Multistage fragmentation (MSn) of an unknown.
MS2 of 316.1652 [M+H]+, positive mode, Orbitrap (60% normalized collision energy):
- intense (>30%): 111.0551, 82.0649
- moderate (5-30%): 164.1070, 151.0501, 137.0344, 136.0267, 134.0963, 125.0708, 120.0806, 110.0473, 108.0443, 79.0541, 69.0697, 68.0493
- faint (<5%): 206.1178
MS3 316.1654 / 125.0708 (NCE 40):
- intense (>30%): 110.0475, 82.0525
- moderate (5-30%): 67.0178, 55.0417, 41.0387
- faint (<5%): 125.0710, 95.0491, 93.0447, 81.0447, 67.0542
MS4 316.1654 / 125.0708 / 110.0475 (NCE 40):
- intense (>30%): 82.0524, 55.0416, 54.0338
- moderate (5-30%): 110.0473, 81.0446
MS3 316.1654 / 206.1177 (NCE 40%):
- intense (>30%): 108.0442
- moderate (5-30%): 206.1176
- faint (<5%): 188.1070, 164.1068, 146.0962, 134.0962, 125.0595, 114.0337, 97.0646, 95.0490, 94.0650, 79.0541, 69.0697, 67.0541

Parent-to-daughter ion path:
C17H22N3O3+, minus C11H13NO2 gives C6H9N2O+, minus CH3 gives C5H6N2O+
1. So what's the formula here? C17H21N3O3
2. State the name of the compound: EiM08-38832
3. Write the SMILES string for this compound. COc1ncccc1NC(=O)CC1(n2cccc2)CCOCC1
